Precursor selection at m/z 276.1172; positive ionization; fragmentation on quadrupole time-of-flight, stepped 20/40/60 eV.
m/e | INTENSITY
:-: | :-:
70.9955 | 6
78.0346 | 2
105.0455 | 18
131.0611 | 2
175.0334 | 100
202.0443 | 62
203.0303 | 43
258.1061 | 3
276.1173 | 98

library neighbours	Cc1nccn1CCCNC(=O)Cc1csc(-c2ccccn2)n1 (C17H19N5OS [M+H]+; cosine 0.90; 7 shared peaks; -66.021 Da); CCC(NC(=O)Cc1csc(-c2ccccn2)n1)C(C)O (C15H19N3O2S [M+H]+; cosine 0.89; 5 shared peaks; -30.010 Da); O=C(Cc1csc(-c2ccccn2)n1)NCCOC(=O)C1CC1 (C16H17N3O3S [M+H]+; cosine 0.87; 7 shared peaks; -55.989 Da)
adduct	[M+H]+
neutral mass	275.1092
formula	C14H17N3OS
fragments	203.0303 C10H7N2OS+; 202.0443 C10H8N3S+; 175.0334 C9H7N2S+
groups	amide; pyridine; thiazole
smiles	CC(C)CNC(=O)Cc1csc(-c2ccccn2)n1
